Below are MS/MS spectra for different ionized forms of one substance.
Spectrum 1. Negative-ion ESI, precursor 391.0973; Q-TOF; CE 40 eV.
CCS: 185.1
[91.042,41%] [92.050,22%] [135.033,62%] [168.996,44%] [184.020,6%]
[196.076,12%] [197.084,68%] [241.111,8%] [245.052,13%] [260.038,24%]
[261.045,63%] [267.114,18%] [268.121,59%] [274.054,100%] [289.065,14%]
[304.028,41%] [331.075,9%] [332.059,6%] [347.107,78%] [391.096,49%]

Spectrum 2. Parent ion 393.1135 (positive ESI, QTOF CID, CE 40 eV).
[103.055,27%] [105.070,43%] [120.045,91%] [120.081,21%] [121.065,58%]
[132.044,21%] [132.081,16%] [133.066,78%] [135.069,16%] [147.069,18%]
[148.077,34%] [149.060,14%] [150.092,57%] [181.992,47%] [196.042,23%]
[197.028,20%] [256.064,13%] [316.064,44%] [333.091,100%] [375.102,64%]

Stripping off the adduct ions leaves 392.1046 from 391.0973 as [M-H]-, 392.1062 from 393.1135 as [M+H]+.
1. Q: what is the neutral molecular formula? C18H20N2O6S
2. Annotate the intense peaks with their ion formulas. from the [M-H]- precursor, 347.107 C17H19N2O4S-, 304.028 C14H10NO5S-, 274.054 C14H12NO3S-, 168.996 C7H5O3S-, 135.033 C7H5NO2-
3. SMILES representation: COc1ccc(CCNC(C)=O)cc1S(=O)(=O)Nc1ccc(C(=O)O)cc1
4. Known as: 4-[5-(2-acetamidoethyl)-2-methoxybenzenesulfonamido]benzoic acid
